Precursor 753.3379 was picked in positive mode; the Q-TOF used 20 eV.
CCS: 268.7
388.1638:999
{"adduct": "[2M+Na]+", "formula": "C21H23N3O3", "fragments": "388.1638 C21H23N3NaO3+"}
